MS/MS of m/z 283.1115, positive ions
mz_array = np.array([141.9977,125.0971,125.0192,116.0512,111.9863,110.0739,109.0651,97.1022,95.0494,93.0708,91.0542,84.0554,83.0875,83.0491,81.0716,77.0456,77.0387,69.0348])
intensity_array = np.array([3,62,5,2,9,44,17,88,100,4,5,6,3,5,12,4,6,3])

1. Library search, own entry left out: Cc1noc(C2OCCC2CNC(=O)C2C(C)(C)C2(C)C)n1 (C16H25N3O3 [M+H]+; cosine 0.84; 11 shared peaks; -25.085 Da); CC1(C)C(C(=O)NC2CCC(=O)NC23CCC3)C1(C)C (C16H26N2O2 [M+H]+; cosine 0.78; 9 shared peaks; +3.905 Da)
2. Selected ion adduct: [M+H]+
3. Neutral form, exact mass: 282.1038
4. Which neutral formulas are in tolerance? C13H18N2O3S (+1.5 ppm), C11H15FN6S (-7.3 ppm), C9H18N2O8 (-7.4 ppm), C13H21ClF2S (+7.7 ppm); 31 CHNOPSFCl formulas within 10 ppm
5. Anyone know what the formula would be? C13H18N2O3S
6. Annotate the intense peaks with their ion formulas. 125.0971 C8H13O+; 111.9863 C4H2NOS+; 110.0739 C7H10O+; 109.0651 C7H9O+; 97.1022 C7H13+; 95.0494 C6H7O+; 91.0542 C7H7+; 81.0716 C6H9+
7. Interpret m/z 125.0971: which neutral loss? C5H6N2O2S
8. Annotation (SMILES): CC1(C)C(C(=O)NCc2nc(C(=O)O)cs2)C1(C)C
9. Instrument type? Bruker timsTOF Pro 2
10. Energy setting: 60 eV
11. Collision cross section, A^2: 167.5
